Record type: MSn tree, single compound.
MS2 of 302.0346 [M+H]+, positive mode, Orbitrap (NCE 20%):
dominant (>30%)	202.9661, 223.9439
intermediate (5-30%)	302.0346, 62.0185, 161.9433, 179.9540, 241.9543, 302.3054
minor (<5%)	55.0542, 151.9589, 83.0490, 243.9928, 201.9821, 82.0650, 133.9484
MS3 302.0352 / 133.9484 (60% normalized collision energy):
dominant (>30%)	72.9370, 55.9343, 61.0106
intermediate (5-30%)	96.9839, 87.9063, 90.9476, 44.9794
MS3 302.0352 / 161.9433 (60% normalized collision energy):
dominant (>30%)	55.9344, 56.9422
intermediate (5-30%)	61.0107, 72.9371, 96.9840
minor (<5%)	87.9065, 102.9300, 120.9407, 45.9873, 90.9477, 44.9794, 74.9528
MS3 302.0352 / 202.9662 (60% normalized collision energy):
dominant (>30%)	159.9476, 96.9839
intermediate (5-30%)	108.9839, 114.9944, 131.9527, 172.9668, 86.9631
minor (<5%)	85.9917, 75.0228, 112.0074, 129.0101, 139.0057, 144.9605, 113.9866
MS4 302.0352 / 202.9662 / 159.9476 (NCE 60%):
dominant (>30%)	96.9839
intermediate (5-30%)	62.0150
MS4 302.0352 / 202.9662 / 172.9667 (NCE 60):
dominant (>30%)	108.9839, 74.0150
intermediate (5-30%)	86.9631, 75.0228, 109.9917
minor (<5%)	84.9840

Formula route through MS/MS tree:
C13H14Cl2NO3+, minus C5H9NO gives C8H5Cl2O2+, minus C2H3O gives C6H2Cl2O+
{"formula": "C13H13Cl2NO3", "smiles": "COc1cc(Cl)c(Cl)cc1C(=O)N1C2COCC1C2"}
